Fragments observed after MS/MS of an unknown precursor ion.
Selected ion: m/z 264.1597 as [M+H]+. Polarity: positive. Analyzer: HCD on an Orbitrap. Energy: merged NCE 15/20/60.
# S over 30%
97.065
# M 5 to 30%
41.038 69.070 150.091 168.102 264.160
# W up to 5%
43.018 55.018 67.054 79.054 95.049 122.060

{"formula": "C15H21NO3", "smiles": "COc1cc(CCO)ccc1NC(=O)C1CC1(C)C"}
